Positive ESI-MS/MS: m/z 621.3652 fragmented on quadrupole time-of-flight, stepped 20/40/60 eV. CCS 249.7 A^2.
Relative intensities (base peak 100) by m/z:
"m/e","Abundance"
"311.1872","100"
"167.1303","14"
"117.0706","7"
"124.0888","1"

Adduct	[2M+H]+
Formula	C18H22N4O
Smiles	CC(C)c1nnc2n1CCN(C(=O)C1CCc3ccccc31)C2
